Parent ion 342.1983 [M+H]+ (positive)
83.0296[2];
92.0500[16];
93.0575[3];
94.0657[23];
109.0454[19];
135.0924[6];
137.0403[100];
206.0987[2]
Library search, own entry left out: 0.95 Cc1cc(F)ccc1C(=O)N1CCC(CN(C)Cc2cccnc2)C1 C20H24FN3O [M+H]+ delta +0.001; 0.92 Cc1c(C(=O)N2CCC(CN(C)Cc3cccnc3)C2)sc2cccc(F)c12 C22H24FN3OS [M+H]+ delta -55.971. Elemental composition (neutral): C20H24FN3O. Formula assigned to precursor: C20H25FN3O+. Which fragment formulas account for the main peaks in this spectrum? 137.0403 C8H6FO+, 109.0454 C7H6F+, 94.0657 C6H8N+, 93.0575 C6H7N+, 92.0500 C6H6N+. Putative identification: {[1-(4-fluoro-3-methylbenzoyl)pyrrolidin-3-yl]methyl}(methyl)[(pyridin-3-yl)methyl]amine. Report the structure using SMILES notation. Cc1cc(C(=O)N2CCC(CN(C)Cc3cccnc3)C2)ccc1F. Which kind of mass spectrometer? Bruker timsTOF Pro 2. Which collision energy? 40 eV. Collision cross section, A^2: 179.9.
